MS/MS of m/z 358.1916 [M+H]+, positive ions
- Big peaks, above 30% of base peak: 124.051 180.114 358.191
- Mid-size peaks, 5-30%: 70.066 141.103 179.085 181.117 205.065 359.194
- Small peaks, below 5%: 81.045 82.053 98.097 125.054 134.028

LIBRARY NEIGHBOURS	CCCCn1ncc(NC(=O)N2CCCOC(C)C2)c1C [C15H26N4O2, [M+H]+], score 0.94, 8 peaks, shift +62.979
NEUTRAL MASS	357.1835
CANDIDATE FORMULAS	C15H24F5N3O (+1.0 ppm), C15H27N5O3S (+2.4 ppm), C18H23F4N3 (+4.2 ppm); 46 CHNOPSFCl formulas within 10 ppm
FORMULA	C15H27N5O3S
FRAGMENTS	180.114 C9H14N3O+, 124.051 C5H6N3O+, 81.045 C4H5N2+, 70.066 C4H8N+
DIAGNOSTIC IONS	70.066 = pyrrolinium (proline/pyrrolidine immonium)
RDBE	5
SMILES	CCCCn1ncc(NC(=O)N2CCC(S(=O)(=O)NCC)C2)c1C
INSTRUMENT	Bruker timsTOF Pro 2
COLLISION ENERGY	stepped 20/40/60 eV
CCS	189.8
